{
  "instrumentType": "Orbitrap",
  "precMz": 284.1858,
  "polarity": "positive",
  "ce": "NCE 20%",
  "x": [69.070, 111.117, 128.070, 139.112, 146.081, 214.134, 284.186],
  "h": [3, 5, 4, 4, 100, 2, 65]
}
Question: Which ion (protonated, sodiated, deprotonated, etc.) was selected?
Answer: [M+H]+
Question: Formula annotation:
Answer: C15H25NO4
Question: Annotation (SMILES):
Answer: C1CCCCCC1CC(=O)N1CCC(O)(C(=O)O)CC1
Question: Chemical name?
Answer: 1-(2-cycloheptylacetyl)-4-hydroxypiperidine-4-carboxylic acid
